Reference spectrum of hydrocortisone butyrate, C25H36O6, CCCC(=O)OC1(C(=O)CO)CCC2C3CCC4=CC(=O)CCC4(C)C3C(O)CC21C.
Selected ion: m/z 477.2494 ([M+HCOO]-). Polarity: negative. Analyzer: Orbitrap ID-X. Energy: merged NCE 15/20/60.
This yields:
(44.9977,1.00) "CHO2-"
(87.0447,0.23) "C4H7O2-"
(343.1890,0.29) "C21H27O4-"
(389.1949,0.06) "C22H29O6-"
(431.2425,0.09) "C25H35O6-"
(477.2468,0.84)
